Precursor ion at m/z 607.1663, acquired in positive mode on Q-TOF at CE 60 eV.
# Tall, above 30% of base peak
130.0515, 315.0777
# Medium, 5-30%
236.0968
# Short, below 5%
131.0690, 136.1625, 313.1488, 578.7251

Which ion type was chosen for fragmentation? [2M+Na]+. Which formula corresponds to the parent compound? C14H16N2O3S. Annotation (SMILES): COc1ccc(C)cc1S(=O)(=O)Nc1ncccc1C.
